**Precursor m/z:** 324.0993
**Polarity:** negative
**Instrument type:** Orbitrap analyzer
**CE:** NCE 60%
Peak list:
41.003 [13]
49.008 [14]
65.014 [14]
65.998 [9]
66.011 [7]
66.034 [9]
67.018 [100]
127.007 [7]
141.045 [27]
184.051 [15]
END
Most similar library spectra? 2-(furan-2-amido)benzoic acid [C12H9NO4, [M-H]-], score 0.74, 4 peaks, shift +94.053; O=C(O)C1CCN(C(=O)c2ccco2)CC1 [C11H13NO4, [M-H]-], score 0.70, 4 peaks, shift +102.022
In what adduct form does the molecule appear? [M-H]-
Possible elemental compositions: C17H15N3O4 (+1.0 ppm), C9H16F5N3O4 (+1.5 ppm), C15H17F2N3OS (+1.7 ppm), C13H19F3NO3P (+3.4 ppm), C11H16N7O3P (+4.2 ppm); 26 CHNOPSFCl formulas within 5 ppm
Give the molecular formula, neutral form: C17H15N3O4
Compound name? ethyl 5-(2-furoylamino)-1-phenyl-1H-pyrazole-4-carboxylate
Suggested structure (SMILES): CCOC(=O)c1cnn(-c2ccccc2)c1NC(=O)c1ccco1
